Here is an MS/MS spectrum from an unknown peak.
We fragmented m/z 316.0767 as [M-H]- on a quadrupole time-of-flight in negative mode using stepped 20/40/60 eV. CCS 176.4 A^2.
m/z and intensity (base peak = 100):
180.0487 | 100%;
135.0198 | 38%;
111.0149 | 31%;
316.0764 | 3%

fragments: 180.0487 C9H10NOS-; 135.0198 C6H3N2O2-; 111.0149 C5H5NS-
formula: C15H15N3O3S
smiles: c1ccc(O)c(NC(=O)c2sc(NC(=O)C3CC3)cc2C)n1
